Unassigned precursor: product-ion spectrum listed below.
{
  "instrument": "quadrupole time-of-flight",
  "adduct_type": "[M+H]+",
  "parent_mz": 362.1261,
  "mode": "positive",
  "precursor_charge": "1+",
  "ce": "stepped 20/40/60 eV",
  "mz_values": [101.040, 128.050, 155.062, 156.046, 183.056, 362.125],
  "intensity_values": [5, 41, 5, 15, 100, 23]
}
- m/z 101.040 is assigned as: C8H5+
- From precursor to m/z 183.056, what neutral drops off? C8H9N3O2
- Formula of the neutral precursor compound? C19H15N5O3
- Detected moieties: ester, benzene ring, pyridine, pyrimidine
- Structure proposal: c1(C(=O)OCCn2nc3ccccn3c2=O)ccccc1-c1cncnc1
